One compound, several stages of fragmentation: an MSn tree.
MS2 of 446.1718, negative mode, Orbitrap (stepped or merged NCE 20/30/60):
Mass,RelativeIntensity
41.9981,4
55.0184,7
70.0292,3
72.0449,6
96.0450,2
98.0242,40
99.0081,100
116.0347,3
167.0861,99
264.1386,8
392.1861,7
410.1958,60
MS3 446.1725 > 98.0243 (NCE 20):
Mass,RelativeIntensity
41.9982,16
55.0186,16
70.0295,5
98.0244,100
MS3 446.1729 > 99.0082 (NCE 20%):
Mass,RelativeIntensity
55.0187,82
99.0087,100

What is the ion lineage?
C24H29ClNO5- -(C20H25ClO3)-> C4H4NO2-
C24H29ClNO5- -(C20H26ClNO2)-> C4H3O3-
adduct	[M+Cl]-
formula	C24H29NO5
smiles	CCOC(=O)C(C)CC(Cc1ccc(-c2ccccc2)cc1)NC(=O)CCC(=O)O
name	Sacubitril
